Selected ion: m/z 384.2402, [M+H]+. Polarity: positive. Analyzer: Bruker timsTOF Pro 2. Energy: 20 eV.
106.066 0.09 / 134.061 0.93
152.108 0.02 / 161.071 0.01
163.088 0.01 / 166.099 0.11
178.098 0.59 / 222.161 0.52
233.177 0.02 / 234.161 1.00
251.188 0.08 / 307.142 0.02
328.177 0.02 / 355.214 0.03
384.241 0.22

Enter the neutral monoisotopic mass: 383.2321
Q: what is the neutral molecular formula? C21H29N5O2
Elemental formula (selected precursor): C21H30N5O2+
Main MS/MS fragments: 251.188 C13H23N4O+; 234.161 C13H20N3O+; 222.161 C12H20N3O+; 178.098 C9H12N3O+; 166.099 C8H12N3O+; 134.061 C8H8NO+; 106.066 C7H8N+
Any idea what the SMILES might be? Cn1cc(C2C(CNC(=O)c3cc[nH]c3C3CC3)CC(=O)N2C(C)(C)C)cn1
